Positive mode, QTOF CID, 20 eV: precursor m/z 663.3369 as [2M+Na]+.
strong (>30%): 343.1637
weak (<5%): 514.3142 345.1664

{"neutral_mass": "320.1736", "formula": "C17H24N2O4", "fragments": "343.1637 C17H24N2NaO4+", "rdbe": "7"}
